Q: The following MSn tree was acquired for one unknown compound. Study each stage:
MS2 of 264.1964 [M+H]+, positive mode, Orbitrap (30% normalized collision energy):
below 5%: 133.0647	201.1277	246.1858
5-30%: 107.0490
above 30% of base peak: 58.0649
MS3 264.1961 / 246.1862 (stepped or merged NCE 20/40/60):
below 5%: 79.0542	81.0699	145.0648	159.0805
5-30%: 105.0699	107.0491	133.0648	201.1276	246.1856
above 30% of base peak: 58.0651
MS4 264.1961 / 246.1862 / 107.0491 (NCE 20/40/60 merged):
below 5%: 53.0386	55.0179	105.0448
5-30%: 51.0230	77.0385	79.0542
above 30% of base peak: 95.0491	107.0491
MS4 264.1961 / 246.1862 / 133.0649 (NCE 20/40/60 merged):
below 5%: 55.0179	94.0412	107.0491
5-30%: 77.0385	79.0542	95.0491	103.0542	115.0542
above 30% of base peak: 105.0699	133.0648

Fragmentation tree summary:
C16H26NO2+, minus H2O gives C16H24NO+, minus C9H17N gives C7H7O+
C16H26NO2+, minus H2O gives C16H24NO+, minus C7H15N gives C9H9O+
1. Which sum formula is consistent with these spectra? C16H25NO2
2. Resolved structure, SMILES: CN(C)CC(c1ccc(O)cc1)C1(O)CCCCC1
3. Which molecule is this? Desvenlafaxine
